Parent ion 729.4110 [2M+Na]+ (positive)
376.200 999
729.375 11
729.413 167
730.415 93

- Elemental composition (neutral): C21H27N3O2
- Instrument: Bruker timsTOF Pro 2
- Energy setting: 20 eV
- Collision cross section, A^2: 281.7
